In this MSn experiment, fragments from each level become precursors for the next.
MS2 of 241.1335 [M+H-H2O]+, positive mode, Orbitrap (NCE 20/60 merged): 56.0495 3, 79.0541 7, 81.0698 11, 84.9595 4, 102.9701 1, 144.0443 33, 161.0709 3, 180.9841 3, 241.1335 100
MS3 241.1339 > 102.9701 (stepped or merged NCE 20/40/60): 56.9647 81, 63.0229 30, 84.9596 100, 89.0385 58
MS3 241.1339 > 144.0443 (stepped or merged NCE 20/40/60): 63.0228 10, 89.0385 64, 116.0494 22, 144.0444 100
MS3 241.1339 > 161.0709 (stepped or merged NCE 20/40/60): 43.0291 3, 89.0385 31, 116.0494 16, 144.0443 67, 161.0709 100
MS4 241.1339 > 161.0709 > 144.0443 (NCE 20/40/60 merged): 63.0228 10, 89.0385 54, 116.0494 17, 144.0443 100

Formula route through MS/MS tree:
C15H17N2O+ -(C6H11N)-> C9H6NO+
Question: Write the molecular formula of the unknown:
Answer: C15H18N2O2
Question: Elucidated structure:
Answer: NCC1CCCC1NC(=O)c1cc2ccccc2o1
